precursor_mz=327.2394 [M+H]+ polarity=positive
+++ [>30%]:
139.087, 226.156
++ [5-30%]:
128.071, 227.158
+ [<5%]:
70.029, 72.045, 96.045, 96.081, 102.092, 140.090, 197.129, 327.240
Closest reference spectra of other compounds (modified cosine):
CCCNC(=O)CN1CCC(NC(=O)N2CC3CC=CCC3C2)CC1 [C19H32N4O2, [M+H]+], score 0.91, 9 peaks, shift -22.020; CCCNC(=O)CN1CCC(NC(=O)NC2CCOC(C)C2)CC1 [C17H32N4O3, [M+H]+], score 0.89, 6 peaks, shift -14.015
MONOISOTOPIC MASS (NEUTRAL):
326.2318
Formula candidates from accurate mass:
C16H30N4O3 (+1.0 ppm), C10H31N8O2P (+4.2 ppm), C16H33ClF2N2 (+6.4 ppm), C14H29F3N4O (+8.5 ppm); 12 CHNOPSFCl formulas within 10 ppm
Which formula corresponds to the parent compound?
C16H30N4O3
Formula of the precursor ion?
C16H31N4O3+
Rings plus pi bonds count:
4
Structure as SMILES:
CCCNC(=O)CN1CCC(NC(=O)N2CCOCC2C)CC1
Which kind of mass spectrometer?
Bruker timsTOF Pro 2
Which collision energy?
stepped 20/40/60 eV
Collision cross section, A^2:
187.0
